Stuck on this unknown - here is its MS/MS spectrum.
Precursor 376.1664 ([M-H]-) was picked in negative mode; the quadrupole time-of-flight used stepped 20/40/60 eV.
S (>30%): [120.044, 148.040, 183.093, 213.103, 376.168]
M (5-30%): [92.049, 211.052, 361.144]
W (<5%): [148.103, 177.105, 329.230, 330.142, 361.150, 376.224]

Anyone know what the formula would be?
C22H23N3O3
Write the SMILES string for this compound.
COc1ccc(NC(=O)C2CCOC2c2cnn(-c3ccccc3)c2)c(C)c1
